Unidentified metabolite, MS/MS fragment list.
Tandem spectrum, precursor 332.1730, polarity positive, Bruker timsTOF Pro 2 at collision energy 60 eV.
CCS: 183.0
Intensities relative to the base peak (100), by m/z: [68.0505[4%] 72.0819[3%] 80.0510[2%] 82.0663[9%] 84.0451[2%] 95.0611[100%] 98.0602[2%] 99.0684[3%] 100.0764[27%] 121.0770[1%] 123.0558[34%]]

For [M+H]+ the neutral molecule weighs 332.1730 - 1.0073 = 331.1657.
formula_candidates=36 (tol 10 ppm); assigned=C16H21N5O3; error=+3.9 ppm; rdbe=9
Fragments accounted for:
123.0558 C6H7N2O+, loss of C10H15N3O2
100.0764 C5H10NO+, loss of C11H12N4O2; methylene-morpholinium
95.0611 C5H7N2+, loss of C11H15N3O3
82.0663 C5H8N+, loss of C11H14N4O3
72.0819 C4H10N+, loss of C12H12N4O3
68.0505 C4H6N+, loss of C12H16N4O3
Fragment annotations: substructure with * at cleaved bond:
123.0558 *C(=O)Cc1ccnn1C
100.0764 *C1C(C)OCCN1*
95.0611 *Cc1ccnn1C
We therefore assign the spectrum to CC1OCCN(C(=O)Cc2ccnn2C)C1c1nc(C2CC2)no1, a compound of formula C16H21N5O3.
Some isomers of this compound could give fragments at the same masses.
